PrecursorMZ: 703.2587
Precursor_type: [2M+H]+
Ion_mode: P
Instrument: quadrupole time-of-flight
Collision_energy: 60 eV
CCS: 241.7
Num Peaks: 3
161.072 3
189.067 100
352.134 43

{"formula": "C16H21N3O4S", "fragments": "189.067 C10H9N2O2+", "smiles": "CN(C)c1nc2cc(C(=O)NCC3CCCS(=O)(=O)C3)ccc2o1"}
